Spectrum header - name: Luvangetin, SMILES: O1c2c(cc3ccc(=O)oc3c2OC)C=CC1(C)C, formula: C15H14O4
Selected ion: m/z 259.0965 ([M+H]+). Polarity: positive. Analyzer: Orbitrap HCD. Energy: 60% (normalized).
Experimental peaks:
Strong [>30%]: m/z 128.0620 [C10H8+] 145.0648 183.0442 [C12H7O2+] 201.0546 [C12H9O3+] 229.0498 [C13H9O4+] 243.0653 [C14H11O4+]
Medium [5-30%]: m/z 141.0699 155.0490 [C11H7O+] 169.0650 [C12H9O+] 173.0600 [C11H9O2+] 197.0598 [C13H9O2+] 203.0340 [C11H7O4+]
